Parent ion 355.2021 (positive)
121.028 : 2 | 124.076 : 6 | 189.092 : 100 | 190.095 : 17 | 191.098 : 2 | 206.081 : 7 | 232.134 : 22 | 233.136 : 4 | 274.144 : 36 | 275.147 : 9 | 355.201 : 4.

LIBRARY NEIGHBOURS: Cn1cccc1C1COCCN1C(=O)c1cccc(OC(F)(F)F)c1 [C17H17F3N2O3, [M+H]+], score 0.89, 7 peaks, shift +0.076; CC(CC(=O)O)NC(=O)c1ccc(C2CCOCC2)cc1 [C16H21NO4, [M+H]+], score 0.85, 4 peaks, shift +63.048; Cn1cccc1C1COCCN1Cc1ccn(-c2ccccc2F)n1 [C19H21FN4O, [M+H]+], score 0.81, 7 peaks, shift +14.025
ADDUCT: [M+H]+
FORMULA: C21H26N2O3
RDBE: 10
SMILES: Cn1cccc1C1COCCN1C(=O)c1cccc(OC2CCCC2)c1
NAME: 4-[3-(cyclopentyloxy)benzoyl]-3-(1-methyl-1H-pyrrol-2-yl)morpholine
INSTRUMENT: Bruker timsTOF Pro 2
COLLISION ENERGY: 20 eV
CCS: 193.9
